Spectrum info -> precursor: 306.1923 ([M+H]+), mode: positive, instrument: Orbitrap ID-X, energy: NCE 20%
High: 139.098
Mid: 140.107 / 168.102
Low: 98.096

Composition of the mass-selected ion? C15H24N5O2+. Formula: C15H23N5O2. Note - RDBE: 7. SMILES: CC(=O)NC1(C(=O)N2CCC(c3ncn[nH]3)C2)CCCCC1.
